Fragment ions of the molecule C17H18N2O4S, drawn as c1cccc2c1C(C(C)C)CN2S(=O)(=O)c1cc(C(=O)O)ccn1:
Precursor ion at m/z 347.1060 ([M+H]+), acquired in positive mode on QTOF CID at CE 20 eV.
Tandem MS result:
>30% at m/z 118.0657,161.1207.
5-30% at m/z 283.1451.
<5% at m/z 160.1126,347.1065.
